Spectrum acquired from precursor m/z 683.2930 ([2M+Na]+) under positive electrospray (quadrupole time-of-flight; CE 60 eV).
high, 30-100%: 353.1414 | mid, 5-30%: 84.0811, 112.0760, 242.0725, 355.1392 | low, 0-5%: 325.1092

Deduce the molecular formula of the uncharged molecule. C17H22N4OS
Which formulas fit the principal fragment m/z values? 353.1414 C17H22N4NaOS+; 242.0725 C11H13N3NaS+; 112.0760 C6H10NO+; 84.0811 C5H10N+
Any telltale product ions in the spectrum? 84.0811 = tetrahydropyridinium (piperidine type)
Connectivity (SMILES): CCn1c(SCN2CCCCC2=O)nnc1-c1ccc(C)cc1
